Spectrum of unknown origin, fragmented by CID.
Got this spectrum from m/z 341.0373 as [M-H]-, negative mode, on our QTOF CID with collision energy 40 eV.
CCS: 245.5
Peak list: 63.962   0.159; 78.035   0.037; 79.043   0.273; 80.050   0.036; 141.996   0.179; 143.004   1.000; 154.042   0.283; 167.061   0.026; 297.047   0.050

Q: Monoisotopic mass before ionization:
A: 342.0441
Q: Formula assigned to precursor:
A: C14H14ClN2O4S-
Q: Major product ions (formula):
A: 297.047 C13H14ClN2O2S-, 154.042 C8H9ClN-, 141.996 C5H4NO2S-, 80.050 C5H6N-, 79.043 C5H5N-, 78.035 C5H4N-, 63.962 O2S-
Q: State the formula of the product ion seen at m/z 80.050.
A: C5H6N-
Q: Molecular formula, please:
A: C14H15ClN2O4S
Q: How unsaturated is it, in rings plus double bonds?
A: 8
Q: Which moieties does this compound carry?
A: carboxylic acid; aniline nitrogen; sulfonamide; benzene ring; aryl chloride
Q: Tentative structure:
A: CCN(c1ccccc1Cl)S(=O)(=O)c1cc(C(=O)O)n(C)c1
Q: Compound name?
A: 4-[(2-chlorophenyl)(ethyl)sulfamoyl]-1-methyl-1H-pyrrole-2-carboxylic acid
